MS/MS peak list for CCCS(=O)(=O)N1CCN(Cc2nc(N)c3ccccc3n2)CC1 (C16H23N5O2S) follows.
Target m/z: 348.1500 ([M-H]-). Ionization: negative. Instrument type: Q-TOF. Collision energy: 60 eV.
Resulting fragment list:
M/Z,RA
242.139,53
158.073,57
157.065,1000
156.056,520
144.057,37
117.046,446
79.982,147
78.973,91
CCS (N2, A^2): 174.9
